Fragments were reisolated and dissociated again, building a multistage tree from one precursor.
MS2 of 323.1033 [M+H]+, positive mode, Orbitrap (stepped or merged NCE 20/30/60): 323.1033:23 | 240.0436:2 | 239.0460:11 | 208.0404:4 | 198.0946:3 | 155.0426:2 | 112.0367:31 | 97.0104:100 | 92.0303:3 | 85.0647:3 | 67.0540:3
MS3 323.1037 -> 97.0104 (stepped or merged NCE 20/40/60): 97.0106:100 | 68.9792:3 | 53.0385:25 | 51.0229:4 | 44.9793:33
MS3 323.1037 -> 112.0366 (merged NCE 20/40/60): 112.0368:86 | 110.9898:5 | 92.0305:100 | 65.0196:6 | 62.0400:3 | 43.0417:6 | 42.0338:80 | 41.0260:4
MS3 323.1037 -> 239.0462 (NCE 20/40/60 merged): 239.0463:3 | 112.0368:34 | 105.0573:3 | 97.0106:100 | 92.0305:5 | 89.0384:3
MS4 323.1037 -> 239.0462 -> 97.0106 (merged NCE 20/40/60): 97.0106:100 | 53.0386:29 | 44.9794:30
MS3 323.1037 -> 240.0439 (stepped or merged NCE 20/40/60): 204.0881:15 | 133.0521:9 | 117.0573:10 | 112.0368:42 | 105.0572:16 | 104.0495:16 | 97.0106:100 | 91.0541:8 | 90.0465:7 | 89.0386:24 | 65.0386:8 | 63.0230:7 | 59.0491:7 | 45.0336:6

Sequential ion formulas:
C13H18F3N2O2S+ -(C8H13F3N2O2)-> C5H5S+
C13H18F3N2O2S+ -(C10H13NO2S)-> C3H5F3N+
C13H18F3N2O2S+ -(C5H8O)-> C8H10F3N2OS+ -(C3H5F3N2O)-> C5H5S+
Composition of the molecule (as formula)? C13H17F3N2O2S. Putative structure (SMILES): FC(F)(F)CN(Cc1ccsc1)C(=O)NC1CCOCC1.
